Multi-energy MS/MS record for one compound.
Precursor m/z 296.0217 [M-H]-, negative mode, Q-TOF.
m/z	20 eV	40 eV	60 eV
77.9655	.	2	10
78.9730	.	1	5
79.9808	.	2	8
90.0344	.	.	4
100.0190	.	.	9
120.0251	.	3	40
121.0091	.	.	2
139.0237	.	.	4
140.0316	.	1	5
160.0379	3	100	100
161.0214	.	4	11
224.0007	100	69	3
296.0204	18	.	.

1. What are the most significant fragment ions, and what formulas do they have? 224.0007 C7H5F3NO2S-, 77.9655 NO2S-
2. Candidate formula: C10H10F3NO4S
3. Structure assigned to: 3-[3-(trifluoromethyl)benzenesulfonamido]propanoic acid
4. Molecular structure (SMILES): O=C(O)CCNS(=O)(=O)c1cccc(C(F)(F)F)c1
